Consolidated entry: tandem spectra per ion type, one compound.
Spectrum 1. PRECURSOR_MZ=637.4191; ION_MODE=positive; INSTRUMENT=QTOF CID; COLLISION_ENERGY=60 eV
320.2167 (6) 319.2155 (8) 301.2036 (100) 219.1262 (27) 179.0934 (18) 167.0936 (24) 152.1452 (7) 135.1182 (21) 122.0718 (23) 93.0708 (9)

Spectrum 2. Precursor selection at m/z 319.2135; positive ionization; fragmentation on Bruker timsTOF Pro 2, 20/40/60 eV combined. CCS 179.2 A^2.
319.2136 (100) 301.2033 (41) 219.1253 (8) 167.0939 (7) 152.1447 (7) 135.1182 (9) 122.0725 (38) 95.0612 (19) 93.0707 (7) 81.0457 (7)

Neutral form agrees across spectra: 318.2059 from 637.4191 as [2M+H]+; 318.2062 from 319.2135 as [M+H]+.
Formula: C17H26N4O2
Fragments: from the [M+H]+ precursor, 301.2033 C17H25N4O+; 219.1253 C11H15N4O+; 135.1182 C10H15+; 122.0725 C6H8N3+; 95.0612 C5H7N2+
Smiles: n1c(C)cc(C(=O)N2CCCC2C2CCCCC2O)nc1NC
